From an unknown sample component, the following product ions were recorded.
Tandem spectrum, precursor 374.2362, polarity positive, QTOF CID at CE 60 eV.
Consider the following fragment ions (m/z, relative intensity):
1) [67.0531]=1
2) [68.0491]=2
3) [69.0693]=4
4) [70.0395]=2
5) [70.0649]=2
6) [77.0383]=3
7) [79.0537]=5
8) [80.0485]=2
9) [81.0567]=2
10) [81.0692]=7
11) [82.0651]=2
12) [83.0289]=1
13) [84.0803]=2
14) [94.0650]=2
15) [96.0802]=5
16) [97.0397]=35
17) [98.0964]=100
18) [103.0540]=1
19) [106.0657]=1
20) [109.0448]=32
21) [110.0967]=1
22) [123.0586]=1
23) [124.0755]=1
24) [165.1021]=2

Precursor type [M+H]+; M(neutral) = 374.2362 - 1.0073 = 373.2289 Da.
Elemental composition C20H28FN5O (+3.0 ppm, RDBE 9), picked from 31 formulas within 10 ppm.
Fragment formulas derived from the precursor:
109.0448 C7H6F+, loss of C13H23N5O; fluorobenzyl
98.0964 C6H12N+, loss of C14H17FN4O
97.0397 C4H5N2O+, loss of C16H24FN3
96.0802 C6H10N+, loss of C14H19FN4O
81.0692 C6H9+, loss of C14H20FN5O
79.0537 C6H7+, loss of C14H22FN5O
69.0693 C5H9+, loss of C15H20FN5O
Possible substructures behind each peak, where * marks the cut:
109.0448 *Cc1ccc(F)cc1
98.0964 *CC1CCN(*)CC1
96.0802 *CC1CCN(*)CC1
79.0537 *c1ccc(*)cc1
The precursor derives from N-[1-(4-fluorophenyl)-3-methylbutan-2-yl]-4-[(1H-1,2,3-triazol-1-yl)methyl]piperidine-1-carboxamide (C20H28FN5O), SMILES CC(C)C(Cc1ccc(F)cc1)NC(=O)N1CCC(Cn2ccnn2)CC1.
